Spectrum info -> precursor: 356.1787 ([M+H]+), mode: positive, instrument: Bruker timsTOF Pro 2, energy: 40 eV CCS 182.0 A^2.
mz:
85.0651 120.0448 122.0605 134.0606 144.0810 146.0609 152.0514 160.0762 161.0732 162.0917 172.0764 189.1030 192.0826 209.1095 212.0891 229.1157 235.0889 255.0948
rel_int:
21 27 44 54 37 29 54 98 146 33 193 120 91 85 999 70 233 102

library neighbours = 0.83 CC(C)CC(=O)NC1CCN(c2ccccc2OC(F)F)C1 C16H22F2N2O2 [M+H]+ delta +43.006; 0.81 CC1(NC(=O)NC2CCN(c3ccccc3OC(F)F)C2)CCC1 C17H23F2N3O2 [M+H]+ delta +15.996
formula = C17H23F2N3O3
precursor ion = C17H24F2N3O3+
fragments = 255.0948 C12H13F2N2O2+, 229.1157 C11H15F2N2O+, 212.0891 C11H12F2NO+, 160.0762 C10H10NO+, 134.0606 C8H8NO+
smiles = O=C(NC1CCOCC1)NC1CCN(c2ccccc2OC(F)F)C1
